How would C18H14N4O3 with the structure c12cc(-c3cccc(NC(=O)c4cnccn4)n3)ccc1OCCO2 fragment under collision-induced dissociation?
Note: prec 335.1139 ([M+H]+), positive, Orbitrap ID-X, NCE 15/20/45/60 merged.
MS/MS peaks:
strong (>30%): 255.076 335.114
medium (5-30%): 81.045 97.040 140.049 156.044 199.050 212.071 230.081
weak (<5%): 52.018 79.029 125.034 129.070 156.081 183.055 184.039 184.076 186.055 204.066 317.103
